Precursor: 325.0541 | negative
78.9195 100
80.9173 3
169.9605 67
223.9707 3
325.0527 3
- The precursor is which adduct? [M-H]-
- Elemental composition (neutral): C14H19BrN2O2
- Fragment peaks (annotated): 169.9605 C6H5BrN-, 78.9195 Br-
- Name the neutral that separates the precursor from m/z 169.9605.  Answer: C8H13NO2
- Notable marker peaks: 78.9195 = bromide
- Canonical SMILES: O=C(CCN1CCC(O)CC1)Nc1cccc(Br)c1
- Identify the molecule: N-(3-bromophenyl)-3-(4-hydroxypiperidin-1-yl)propanamide
- Instrument: Bruker timsTOF Pro 2
- Collision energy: 40 eV
- CCS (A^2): 173.4
